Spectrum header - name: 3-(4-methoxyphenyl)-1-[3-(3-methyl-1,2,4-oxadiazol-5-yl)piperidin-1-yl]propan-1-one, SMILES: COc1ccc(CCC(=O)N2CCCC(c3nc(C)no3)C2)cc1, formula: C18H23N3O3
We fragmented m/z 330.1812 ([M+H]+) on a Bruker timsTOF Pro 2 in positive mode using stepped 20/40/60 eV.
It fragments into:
168.114 999
121.066 990
330.182 512
139.087 365
84.081 81
82.065 64
77.039 54
91.055 50
